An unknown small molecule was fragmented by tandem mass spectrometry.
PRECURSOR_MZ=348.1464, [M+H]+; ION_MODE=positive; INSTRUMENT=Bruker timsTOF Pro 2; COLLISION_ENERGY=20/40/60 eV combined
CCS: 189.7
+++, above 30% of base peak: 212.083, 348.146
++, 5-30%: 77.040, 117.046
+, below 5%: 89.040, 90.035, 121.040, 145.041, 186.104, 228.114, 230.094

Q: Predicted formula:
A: C19H17N5O2
Q: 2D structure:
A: O=C(c1nc(C2CC2)n(-c2ccccc2)n1)N1CCOc2ncccc21
